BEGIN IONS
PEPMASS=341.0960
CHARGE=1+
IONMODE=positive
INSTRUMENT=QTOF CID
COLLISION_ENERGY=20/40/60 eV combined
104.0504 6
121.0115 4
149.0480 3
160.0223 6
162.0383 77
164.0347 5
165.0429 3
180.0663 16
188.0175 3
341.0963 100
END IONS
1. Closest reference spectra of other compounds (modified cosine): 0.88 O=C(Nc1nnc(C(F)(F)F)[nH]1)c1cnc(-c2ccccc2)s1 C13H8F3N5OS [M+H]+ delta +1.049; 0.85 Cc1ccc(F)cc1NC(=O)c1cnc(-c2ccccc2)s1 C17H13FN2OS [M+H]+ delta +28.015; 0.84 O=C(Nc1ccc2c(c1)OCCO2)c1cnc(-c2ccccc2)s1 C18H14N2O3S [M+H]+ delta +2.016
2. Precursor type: [M+H]+
3. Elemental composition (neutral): C18H16N2O3S
4. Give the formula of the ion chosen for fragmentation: C18H17N2O3S+
5. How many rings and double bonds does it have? 12
6. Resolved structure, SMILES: COc1cc(NC(=O)c2cnc(-c3ccccc3)s2)cc(OC)c1
7. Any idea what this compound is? N-(3,5-dimethoxyphenyl)-2-phenyl-1,3-thiazole-5-carboxamide
